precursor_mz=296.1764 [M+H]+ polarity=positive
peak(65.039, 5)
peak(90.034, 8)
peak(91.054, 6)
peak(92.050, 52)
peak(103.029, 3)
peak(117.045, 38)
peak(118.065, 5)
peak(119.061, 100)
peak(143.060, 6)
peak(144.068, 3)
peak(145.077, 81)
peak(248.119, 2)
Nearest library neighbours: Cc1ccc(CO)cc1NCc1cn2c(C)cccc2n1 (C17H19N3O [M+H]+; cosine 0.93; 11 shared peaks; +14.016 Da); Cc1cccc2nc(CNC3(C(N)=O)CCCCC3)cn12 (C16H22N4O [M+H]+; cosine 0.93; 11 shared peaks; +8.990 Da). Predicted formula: C18H21N3O. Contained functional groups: methoxy, aniline nitrogen, benzene ring, pyridine, imidazole. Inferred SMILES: COC(C)c1cccc(NCc2cn3c(C)cccc3n2)c1. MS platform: Bruker timsTOF Pro 2. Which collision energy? 60 eV. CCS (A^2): 170.5.
